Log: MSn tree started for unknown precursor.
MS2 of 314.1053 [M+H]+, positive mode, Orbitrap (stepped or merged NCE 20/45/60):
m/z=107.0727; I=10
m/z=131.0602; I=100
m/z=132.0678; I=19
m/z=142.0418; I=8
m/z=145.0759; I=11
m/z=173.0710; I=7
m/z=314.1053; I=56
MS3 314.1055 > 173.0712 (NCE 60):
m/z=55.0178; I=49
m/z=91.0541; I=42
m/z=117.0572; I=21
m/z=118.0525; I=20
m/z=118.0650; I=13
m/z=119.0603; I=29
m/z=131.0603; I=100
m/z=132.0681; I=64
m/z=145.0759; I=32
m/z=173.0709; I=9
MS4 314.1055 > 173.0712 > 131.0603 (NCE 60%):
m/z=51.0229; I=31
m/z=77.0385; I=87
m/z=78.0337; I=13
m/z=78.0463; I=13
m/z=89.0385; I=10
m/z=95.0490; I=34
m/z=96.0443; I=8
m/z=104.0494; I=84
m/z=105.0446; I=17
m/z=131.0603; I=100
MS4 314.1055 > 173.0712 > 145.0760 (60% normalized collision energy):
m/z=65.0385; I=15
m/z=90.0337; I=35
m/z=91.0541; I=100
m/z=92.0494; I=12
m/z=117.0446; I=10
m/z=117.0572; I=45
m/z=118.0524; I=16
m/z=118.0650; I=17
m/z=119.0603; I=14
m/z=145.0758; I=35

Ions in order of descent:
C17H17ClN3O+ -(C7H8ClN)-> C10H9N2O+ -(C2H2O)-> C8H7N2+
C17H17ClN3O+ -(C7H8ClN)-> C10H9N2O+ -(CO)-> C9H9N2+
Give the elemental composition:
C17H16ClN3O
Best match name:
3-(1H-1,3-BENZODIAZOL-5-YL)-N-(3-CHLORO-4-METHYLPHENYL)PROPANAMIDE
2D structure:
c1(C)ccc(NC(=O)CCc2ccc3nc[nH]c3c2)cc1Cl
